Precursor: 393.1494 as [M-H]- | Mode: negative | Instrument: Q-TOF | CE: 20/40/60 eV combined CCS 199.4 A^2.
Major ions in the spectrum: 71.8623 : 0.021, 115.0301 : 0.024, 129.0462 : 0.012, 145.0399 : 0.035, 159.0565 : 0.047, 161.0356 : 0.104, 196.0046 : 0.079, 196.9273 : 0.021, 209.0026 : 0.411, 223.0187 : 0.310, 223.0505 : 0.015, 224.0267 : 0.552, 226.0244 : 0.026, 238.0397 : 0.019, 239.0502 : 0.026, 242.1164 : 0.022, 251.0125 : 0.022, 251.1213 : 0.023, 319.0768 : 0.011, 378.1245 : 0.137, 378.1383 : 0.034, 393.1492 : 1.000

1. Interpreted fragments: 378.1383 C19H24NO5S-; 378.1245 C18H22N2O5S-; 159.0565 C9H7N2O-
2. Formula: C19H26N2O5S
3. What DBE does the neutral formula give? 8
4. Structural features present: methoxy; benzene ring
5. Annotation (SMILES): COc1cc(Cc2noc(C3CC(C)(C)OC3(C)C)n2)ccc1S(C)(=O)=O
